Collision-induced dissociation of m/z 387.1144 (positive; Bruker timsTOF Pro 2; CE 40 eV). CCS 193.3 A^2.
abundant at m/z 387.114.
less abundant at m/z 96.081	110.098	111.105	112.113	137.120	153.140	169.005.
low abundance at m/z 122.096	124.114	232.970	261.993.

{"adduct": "[M+H]+", "candidate_formulas": "C17H23ClN2O4S (+1.1 ppm), C9H18F4N4O8 (+2.7 ppm), C18H16ClFN6O (+3.4 ppm), C10H20ClFN8O3S (+5.1 ppm); 166 CHNOPSFCl formulas within 10 ppm", "formula": "C17H23ClN2O4S", "name": "5-chloro-2-methyl-3-({7-methyl-2,7-diazaspiro[4.5]decan-2-yl}sulfonyl)benzoic acid", "smiles": "Cc1c(C(=O)O)cc(Cl)cc1S(=O)(=O)N1CCC2(CCCN(C)C2)C1"}
